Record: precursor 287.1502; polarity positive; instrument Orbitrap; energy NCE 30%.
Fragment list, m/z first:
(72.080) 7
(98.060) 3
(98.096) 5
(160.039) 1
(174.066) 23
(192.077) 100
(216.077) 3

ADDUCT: [M+H]+
FORMULA: C15H18N4O2
GROUPS: amide; morpholine; pyrazole; pyrimidine
SMILES: Cc1cc(C)n2ncc(C(=O)N3CCOCC34CC4)c2n1
